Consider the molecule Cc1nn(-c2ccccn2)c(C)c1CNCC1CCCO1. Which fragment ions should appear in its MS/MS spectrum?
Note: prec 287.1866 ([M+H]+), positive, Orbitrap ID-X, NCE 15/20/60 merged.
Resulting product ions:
big peaks, >30%: 186.1027 [C11H12N3+]. mid-size peaks, 5-30%: 96.0444 169.0762 [C11H9N2+] 159.0917 [C10H11N2+] 145.0761 [C9H9N2+]. small peaks, <5%: 168.0684 [C11H8N2+] 170.0715 [C10H8N3+] 78.0340 [C5H4N+] 119.0605 [C7H7N2+].
